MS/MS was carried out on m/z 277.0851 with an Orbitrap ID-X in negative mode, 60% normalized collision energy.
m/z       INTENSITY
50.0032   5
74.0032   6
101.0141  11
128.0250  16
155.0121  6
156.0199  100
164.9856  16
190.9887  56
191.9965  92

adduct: [M-H]-
formula: C13H15ClN4O
smiles: CN(CC1CC1)C(=O)Nc1ccc(Cl)c2cn[nH]c12
